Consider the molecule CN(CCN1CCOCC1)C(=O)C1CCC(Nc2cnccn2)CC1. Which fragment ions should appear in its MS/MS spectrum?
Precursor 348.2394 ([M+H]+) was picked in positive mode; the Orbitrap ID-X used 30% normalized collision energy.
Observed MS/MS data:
114.091 <35%> "C6H12NO+"
166.122 <8%> "C10H16NO+"
186.102 <3%> "C11H12N3+"
261.171 <100%> "C14H21N4O+"
